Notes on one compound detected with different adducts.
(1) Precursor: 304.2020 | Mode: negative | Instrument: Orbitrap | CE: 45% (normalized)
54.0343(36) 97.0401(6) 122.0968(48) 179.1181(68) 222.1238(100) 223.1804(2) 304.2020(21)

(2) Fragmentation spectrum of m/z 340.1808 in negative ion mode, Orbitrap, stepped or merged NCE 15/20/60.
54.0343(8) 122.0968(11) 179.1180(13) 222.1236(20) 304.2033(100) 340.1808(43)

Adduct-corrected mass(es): 305.2093 from 304.2020 as [M-H]-, 305.2114 from 340.1808 as [M+Cl]-.
Empirical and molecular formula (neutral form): C17H27N3O2
Peak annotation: from the [M+Cl]- precursor, 304.2033 C17H26N3O2-
Give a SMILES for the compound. CNc1cc(=O)n(C2CCCCC2)c(=O)n1C1CCCCC1
